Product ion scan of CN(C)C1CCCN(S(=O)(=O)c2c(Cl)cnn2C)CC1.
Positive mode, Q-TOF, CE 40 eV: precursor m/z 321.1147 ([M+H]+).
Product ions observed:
high (30-100%): 178.9683 222.0106
mid (5-30%): 276.0580 80.0373 131.0012 115.0062
low (0-5%): 129.0223 96.0809 87.9950
CCS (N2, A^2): 165.0
